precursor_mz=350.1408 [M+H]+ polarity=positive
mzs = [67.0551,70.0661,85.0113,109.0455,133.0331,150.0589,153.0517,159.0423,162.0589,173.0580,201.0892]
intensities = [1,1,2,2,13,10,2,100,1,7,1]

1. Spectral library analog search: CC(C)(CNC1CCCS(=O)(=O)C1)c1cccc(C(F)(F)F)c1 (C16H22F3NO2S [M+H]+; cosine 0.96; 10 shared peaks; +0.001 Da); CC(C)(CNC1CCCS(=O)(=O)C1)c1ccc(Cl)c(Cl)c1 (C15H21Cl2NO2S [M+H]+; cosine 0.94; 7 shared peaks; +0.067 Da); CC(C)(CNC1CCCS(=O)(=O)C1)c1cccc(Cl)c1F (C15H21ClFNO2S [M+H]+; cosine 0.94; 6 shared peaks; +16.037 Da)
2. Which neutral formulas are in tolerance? C8H25Cl2N9S (+1.3 ppm), C16H22F3NO2S (+3.4 ppm), C14H25ClN3O3P (+3.8 ppm), C15H24FNO5S (-6.9 ppm), C9H24ClN5O7 (-8.3 ppm); 64 CHNOPSFCl formulas within 10 ppm
3. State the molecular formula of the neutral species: C16H22F3NO2S
4. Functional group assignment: sulfone; secondary amine; benzene ring; trifluoromethyl
5. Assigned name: 3-({2-methyl-2-[4-(trifluoromethyl)phenyl]propyl}amino)-1lambda6-thiane-1,1-dione
6. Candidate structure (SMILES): CC(C)(CNC1CCCS(=O)(=O)C1)c1ccc(C(F)(F)F)cc1
7. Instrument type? Bruker timsTOF Pro 2
8. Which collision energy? 40 eV
9. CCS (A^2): 178.7
